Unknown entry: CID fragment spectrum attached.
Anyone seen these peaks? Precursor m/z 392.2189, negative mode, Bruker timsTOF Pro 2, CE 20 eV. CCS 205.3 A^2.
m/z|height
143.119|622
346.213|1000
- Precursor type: [M+HCOO]-
- Chemical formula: C19H29N3O3
- Substructure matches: amide, methoxy, urea, benzene ring
- Resolved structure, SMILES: COc1cccc(C2CC(NC(=O)N(CCNC(C)=O)C(C)C)C2)c1
